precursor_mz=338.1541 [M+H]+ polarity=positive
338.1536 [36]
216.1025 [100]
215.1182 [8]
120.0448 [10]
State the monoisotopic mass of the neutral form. 337.1460
Candidate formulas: C16H20F5NO (+0.9 ppm), C11H18F3N7O2 (-1.7 ppm), C16H23N3O3S (+2.4 ppm), C11H21F2N7OS (-8.3 ppm), C21H23NOS (-9.5 ppm); 47 CHNOPSFCl formulas within 10 ppm
Chemical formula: C16H23N3O3S
Substructures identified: amide, benzene ring
Enter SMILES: CN(C)S(C)(=O)=NC(=O)c1ccc(NC(=O)C2CC2(C)C)cc1
Instrument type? Bruker timsTOF Pro 2
Collision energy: 20 eV
